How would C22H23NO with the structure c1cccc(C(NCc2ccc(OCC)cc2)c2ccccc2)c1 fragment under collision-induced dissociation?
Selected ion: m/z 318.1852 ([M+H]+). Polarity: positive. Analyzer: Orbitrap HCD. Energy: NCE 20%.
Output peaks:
Large (30-100%)	135.0802 [C9H11O+],167.0855 [C13H11+]
Medium (5-30%)	107.0489 [C7H7O+]
